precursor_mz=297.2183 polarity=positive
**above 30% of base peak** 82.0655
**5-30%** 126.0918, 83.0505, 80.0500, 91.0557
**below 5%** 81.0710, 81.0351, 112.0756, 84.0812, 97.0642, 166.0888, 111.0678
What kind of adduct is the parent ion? [M+H]+. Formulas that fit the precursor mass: C16H28N2O3 (+3.5 ppm), C11H29ClN6O (+6.4 ppm), C11H26F2N6O (-8.8 ppm); 11 CHNOPSFCl formulas within 10 ppm. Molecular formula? C16H28N2O3. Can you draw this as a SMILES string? C1(OCC(=O)N2CCC(CC(N)=O)CC2)CCCCC1C. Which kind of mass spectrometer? Bruker timsTOF Pro 2. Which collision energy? 60 eV. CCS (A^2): 175.2.
